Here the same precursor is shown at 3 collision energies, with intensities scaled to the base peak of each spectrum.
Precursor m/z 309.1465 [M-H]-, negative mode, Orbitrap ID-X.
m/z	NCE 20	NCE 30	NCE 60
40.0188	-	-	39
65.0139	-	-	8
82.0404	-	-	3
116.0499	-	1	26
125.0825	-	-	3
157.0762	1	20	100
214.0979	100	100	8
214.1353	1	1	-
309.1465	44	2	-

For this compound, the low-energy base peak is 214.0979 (C12H12N3O-) and the high-energy base peak is 157.0762 (C10H9N2-).
formula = C16H18N6O
smiles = Cc1ccc(-c2cc(C(=O)N(C)Cc3n[nH]c(C)n3)[nH]n2)cc1
